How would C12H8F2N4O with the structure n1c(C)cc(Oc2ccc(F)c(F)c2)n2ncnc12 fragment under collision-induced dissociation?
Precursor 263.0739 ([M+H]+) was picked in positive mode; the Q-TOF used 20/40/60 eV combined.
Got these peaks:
263.074:100 221.064:18 109.052:15 113.020:10 140.031:9 151.062:5 122.059:5 153.030:3
CCS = 156.4
